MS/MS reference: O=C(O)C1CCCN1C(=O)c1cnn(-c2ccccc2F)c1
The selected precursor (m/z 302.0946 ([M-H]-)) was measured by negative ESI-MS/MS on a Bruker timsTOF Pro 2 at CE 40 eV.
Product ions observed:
110.041 12
114.055 22 C5H8NO2-
134.041 13
137.072 7
141.045 44 C9H5N2-
142.029 16
161.053 6 C9H6FN2-
183.056 12 C11H7N2O-
187.031 10 C10H4FN2O-
203.062 5
210.067 5 C12H8N3O-
231.094 100 C13H12FN2O-
Ion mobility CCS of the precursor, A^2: 170.9
